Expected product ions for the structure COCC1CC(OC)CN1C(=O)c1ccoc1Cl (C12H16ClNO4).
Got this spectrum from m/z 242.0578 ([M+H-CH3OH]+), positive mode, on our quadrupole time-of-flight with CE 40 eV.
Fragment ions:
mass_to_charge <- c(86.964, 114.011, 128.974, 142.004, 170.000, 242.060)
i <- c(0.300, 0.111, 1.000, 0.046, 0.125, 0.065)
